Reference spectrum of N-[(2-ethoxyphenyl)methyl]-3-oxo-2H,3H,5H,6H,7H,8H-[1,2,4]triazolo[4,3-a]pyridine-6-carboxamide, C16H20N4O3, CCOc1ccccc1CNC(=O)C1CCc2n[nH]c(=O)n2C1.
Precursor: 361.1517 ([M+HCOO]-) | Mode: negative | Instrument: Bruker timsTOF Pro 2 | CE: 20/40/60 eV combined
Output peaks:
97.0295 : 2%; 110.0340 : 4%; 110.0397 : 3%; 138.0669 : 18% = C6H8N3O-; 181.0733 : 46% = C7H9N4O2-; 181.1306 : 3%; 209.1065 : 4%; 287.1138 : 27% = C14H15N4O3-; 315.1470 : 100% = C16H19N4O3-.
Ion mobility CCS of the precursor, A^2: 186.8
